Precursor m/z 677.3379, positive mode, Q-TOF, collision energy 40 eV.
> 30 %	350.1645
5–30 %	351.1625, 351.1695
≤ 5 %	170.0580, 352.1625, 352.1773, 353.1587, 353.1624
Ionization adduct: [2M+Na]+. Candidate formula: C19H22FN3O. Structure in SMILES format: O=C(NCCc1ccccc1)N1CCN(c2ccc(F)cc2)CC1. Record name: 4-(4-fluorophenyl)-N-(2-phenylethyl)piperazine-1-carboxamide.
